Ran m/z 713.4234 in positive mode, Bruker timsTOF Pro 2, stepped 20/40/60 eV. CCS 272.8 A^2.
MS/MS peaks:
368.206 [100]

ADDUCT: [2M+Na]+
FORMULA: C18H27N5O2
PRECURSOR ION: C36H54N10NaO4+
